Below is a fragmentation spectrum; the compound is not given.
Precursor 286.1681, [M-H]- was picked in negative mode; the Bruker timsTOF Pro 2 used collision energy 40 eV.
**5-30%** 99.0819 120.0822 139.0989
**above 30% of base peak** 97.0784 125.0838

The [M-H]- assignment implies a neutral mass of 286.1681 + 1.0073 = 287.1754 Da.
How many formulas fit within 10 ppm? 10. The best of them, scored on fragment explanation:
C12H22FN5O2 -1.3 ppm, 100%
C15H21N5O +2.7 ppm, 100%
C13H26N3O2P -3.1 ppm, 100%
Result: C15H21N5O (+2.7 ppm, RDBE 8). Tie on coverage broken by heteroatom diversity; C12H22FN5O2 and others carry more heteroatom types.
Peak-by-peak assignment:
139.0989 C6H11N4-, loss of C9H9NO
125.0838 C5H9N4-, loss of C10H11NO
120.0822 C8H10N-, loss of C7H10N4O
Substructures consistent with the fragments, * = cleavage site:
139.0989 *Cn1nnnc1C(C)(C)C
125.0838 *n1nnnc1C(C)(C)C
120.0822 *Nc1ccc(CC)cc1
Our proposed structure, CCc1ccc(NC(=O)Cn2nnnc2C(C)(C)C)cc1, matches the formula C15H21N5O.
